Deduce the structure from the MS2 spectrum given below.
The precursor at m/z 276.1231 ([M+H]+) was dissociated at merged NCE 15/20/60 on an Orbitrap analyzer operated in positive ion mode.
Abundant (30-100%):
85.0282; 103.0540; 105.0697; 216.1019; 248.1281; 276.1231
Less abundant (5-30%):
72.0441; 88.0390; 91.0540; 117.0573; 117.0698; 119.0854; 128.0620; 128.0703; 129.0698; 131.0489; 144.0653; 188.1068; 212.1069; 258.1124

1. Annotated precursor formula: C15H18NO4+
2. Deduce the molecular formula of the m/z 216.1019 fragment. C13H14NO2+
3. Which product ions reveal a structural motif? 91.0540 = benzyl/tropylium
4. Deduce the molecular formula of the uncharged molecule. C15H17NO4
5. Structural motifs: carboxylic acid, amide, benzene ring, morpholine
6. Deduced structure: O=C(O)CC1CN(C(=O)C2Cc3ccccc32)CCO1
7. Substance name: 2-(4-{bicyclo[4.2.0]octa-1,3,5-triene-7-carbonyl}morpholin-2-yl)acetic acid
